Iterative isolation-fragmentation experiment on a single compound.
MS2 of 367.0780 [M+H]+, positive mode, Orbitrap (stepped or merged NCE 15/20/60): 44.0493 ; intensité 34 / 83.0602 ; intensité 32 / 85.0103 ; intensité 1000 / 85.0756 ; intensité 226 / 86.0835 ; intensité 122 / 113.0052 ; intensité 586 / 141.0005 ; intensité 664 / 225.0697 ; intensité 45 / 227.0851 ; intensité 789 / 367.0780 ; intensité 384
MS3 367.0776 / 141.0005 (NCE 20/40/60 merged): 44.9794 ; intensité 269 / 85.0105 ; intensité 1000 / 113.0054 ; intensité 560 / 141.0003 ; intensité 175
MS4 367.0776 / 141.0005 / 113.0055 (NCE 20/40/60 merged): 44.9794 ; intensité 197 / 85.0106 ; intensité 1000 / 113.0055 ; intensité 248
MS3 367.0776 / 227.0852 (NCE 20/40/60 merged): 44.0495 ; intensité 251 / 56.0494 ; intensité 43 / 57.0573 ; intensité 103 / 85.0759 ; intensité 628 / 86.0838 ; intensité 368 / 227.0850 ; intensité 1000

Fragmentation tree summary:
C16H19N2O4S2+, minus C10H14N2O2S gives C6H5O2S+, minus CO gives C5H5OS+
C16H19N2O4S2+, minus C6H4O2S gives C10H15N2O2S+
{"formula": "C16H18N2O4S2", "smiles": "O=C(O)C(c1ccsc1)N1CCN(S(=O)(=O)c2ccccc2)CC1"}
